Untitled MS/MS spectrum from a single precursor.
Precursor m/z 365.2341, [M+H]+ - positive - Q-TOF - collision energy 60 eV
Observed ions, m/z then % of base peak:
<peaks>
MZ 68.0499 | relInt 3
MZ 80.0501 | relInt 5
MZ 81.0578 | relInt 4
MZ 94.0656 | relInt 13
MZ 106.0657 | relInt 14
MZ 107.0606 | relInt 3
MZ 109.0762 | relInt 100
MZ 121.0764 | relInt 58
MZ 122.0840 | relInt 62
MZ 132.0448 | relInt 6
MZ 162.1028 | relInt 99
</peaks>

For [M+H]+ the neutral molecule weighs 365.2341 - 1.0073 = 364.2268.
29 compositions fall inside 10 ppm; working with C22H28N4O (+1.4 ppm; RDBE 11).
So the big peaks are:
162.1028 C9H12N3+, loss of C13H17NO
132.0448 C8H6NO+, loss of C14H23N3
122.0840 C7H10N2+, loss of C15H19N2O
121.0764 C7H9N2+, loss of C15H20N2O
109.0762 C6H9N2+, loss of C16H20N2O
106.0657 C7H8N+, loss of C15H21N3O
94.0656 C6H8N+, loss of C16H21N3O
The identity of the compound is Cc1nn(CCC#N)c(C)c1CCC(=O)N1CCCCCc2ccccc21, formula C22H28N4O.
